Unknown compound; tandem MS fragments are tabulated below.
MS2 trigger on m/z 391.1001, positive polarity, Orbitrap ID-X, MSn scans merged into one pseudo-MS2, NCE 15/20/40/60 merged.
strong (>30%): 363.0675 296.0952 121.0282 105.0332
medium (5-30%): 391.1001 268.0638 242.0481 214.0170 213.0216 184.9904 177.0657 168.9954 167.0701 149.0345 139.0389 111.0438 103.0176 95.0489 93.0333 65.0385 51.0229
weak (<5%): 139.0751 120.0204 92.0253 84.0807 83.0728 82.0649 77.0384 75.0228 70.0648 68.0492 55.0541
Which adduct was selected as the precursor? [M+H]+
Monoisotopic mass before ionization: 390.0919
Peak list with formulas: 363.0675 C13H19N2O6S2+, 296.0952 C14H18NO4S+, 268.0638 C12H14NO4S+, 184.9904 C7H5O4S+, 168.9954 C7H5O3S+, 121.0282 C7H5O2+, 105.0332 C7H5O+, 65.0385 C5H5+
Give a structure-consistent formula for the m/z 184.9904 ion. C7H5O4S+
Formula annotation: C15H22N2O6S2
Functional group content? ester, sulfonamide, benzene ring, piperidine
SMILES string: CCOC(=O)c1cccc(S(=O)(=O)N2CCCC(NS(C)(=O)=O)C2)c1
